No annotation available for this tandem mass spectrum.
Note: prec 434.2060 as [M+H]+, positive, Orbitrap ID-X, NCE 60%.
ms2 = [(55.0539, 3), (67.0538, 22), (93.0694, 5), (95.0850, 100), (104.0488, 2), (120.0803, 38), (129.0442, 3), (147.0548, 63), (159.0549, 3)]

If [M+H]+ is correct, the neutral compound is 434.2060 - 1.0073 = 433.1987 Da.
At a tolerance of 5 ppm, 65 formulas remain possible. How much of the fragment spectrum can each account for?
C18H24FN9O3 +0.3 ppm, 100%
C20H27F4N3O3 -0.3 ppm, 100%
C21H23N9O2 +2.9 ppm, 100%
C25H27N3O4 -3.3 ppm, 100%
The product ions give C25H27N3O4 and C21H23N9O2 the same support; formula: C25H27N3O4 (-3.3 ppm, RDBE 14).
Observed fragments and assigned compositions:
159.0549 C9H7N2O+, loss of C16H21NO3
147.0548 C8H7N2O+, loss of C17H21NO3
120.0803 C8H10N+, loss of C17H18N2O4; phenylalanine immonium
95.0850 C7H11+, loss of C18H17N3O4
93.0694 C7H9+, loss of C18H19N3O4
67.0538 C5H7+, loss of C20H21N3O4
55.0539 C4H7+, loss of C21H21N3O4
Structural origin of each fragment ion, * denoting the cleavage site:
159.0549 *Cn1cnc2ccccc2c1=O
147.0548 *n1cnc2ccccc2c1=O
120.0803 *NC(*)Cc1ccccc1
95.0850 *CC1CCC(*)CC1
Output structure O=C(NC(Cc1ccccc1)C(=O)O)C1CCC(Cn2cnc3ccccc3c2=O)CC1, formula C25H27N3O4.
